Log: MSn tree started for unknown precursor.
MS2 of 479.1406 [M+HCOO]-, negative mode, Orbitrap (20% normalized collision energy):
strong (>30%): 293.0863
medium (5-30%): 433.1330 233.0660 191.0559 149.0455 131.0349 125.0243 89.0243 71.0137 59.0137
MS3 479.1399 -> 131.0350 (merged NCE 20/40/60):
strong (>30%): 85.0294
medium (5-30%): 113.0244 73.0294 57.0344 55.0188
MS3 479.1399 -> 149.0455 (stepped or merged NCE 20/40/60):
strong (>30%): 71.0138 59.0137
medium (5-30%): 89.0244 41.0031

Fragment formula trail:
C19H27O14- -(C14H20O10)-> C5H7O4-
C19H27O14- -(C14H18O9)-> C5H9O5-
1. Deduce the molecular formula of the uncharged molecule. C18H26O12
2. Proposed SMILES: COc1cc(OC2OC(COC3OCC(O)C(O)C3O)C(O)C(O)C2O)ccc1O
3. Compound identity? 2-(4-Hydroxy-3-methoxyphenoxy)-6-[(3,4,5-trihydroxyoxan-2-yl)oxymethyl]oxane-3,4,5-triol
4. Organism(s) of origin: Atractylodes lancea, Atractylodes japonica
